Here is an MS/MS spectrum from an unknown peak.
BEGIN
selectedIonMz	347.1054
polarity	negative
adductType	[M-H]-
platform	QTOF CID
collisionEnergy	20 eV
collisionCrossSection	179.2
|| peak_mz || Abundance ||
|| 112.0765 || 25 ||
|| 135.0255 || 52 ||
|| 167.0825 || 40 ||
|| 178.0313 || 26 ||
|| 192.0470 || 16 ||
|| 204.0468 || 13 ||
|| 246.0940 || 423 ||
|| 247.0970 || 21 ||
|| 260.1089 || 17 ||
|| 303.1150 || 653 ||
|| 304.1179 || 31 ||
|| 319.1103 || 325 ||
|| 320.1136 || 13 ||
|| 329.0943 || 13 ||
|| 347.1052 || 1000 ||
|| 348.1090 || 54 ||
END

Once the [M-H]- adduct is accounted for, M = 347.1054 + 1.0073 = 348.1127 Da.
99 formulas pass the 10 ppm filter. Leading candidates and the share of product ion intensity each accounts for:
C17H17FN2O5 +1.5 ppm, 94%
C15H19F3N2O2S +2.1 ppm, 94%
C12H18ClFN6O3 +4.0 ppm, 94%
Rather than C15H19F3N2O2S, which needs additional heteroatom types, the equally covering C17H17FN2O5 is selected (+1.5 ppm, RDBE 10).
Formulas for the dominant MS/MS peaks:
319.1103 C16H16FN2O4-, loss of carbon monoxide (CO)
303.1150 C16H16FN2O3-, loss of carbon dioxide (CO2)
246.0940 C14H13FNO2-, loss of C3H3NO3
167.0825 C8H11N2O2-, loss of C9H5FO3
135.0255 C8H4FO-, loss of C9H12N2O4
Answer: C17H17FN2O5, CNC(=O)C1CCC(C(=O)O)N(C(=O)c2coc3ccc(F)cc23)C1
